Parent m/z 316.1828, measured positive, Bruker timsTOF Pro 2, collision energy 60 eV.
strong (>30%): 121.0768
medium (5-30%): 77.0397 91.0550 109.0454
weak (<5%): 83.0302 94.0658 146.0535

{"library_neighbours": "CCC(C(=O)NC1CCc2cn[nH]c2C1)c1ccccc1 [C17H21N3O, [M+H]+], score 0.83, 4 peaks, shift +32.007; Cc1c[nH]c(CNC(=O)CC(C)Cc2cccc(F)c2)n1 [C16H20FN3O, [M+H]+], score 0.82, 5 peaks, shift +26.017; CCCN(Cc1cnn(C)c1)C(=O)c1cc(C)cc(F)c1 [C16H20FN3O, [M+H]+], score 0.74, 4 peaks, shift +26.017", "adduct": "[M+H]+", "candidate_formulas": "C18H22FN3O (+2.6 ppm), C18H25N3S (-4.4 ppm), C13H22F5N3 (+6.8 ppm), C11H19F2N9 (+7.5 ppm), C9H26ClN7O3 (-9.7 ppm); 22 CHNOPSFCl formulas within 10 ppm", "formula": "C18H22FN3O", "fragments": "146.0535 C10H7F+; 109.0454 C7H6F+", "smiles": "CC(CC(=O)NCc1cc2n(n1)CCC2)Cc1cccc(F)c1"}
